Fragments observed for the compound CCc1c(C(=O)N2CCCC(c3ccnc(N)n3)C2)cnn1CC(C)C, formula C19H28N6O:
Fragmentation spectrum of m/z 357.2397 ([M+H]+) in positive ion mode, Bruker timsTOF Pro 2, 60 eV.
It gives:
| mz | norm. int. % | label |
| ----- | ----- | ----- |
| 95.0614 | 9 | C5H7N2+ |
| 108.0327 | 4 |  |
| 123.0559 | 100 | C6H7N2O+ |
| 179.1187 | 5 | C10H15N2O+ |
CCS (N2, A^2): 187.4
